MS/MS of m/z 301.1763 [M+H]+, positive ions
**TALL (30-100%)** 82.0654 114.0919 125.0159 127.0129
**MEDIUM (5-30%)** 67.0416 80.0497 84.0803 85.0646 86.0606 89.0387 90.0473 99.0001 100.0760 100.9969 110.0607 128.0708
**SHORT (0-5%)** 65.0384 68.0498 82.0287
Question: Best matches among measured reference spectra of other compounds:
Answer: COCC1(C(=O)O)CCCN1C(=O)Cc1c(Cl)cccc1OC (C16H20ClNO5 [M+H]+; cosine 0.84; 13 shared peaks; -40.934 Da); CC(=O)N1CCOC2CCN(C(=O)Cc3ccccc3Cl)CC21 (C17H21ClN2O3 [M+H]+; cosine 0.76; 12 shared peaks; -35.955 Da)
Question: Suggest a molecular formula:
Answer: C14H24N2O5
Question: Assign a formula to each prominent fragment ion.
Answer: 128.0708 C6H10NO2+, 114.0919 C6H12NO+, 82.0654 C5H8N+
Question: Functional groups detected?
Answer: carboxylic acid, amide, methoxy, pyrrolidine
Question: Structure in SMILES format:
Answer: COCC1(C(=O)O)CCCN1C(=O)CNC(=O)C(C)(C)C
Question: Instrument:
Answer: Bruker timsTOF Pro 2
Question: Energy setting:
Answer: 60 eV
Question: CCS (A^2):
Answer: 168.5
